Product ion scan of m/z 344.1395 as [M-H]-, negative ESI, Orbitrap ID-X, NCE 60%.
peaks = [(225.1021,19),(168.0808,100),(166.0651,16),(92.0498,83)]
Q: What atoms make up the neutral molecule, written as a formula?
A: C21H19N3O2
Q: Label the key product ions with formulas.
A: 225.1021 C14H13N2O-, 168.0808 C12H10N-, 92.0498 C6H6N-
Q: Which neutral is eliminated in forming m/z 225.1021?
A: C7H5NO
Q: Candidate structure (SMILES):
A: CN(C(=O)c1cccc(NC(=O)Nc2ccccc2)c1)c1ccccc1
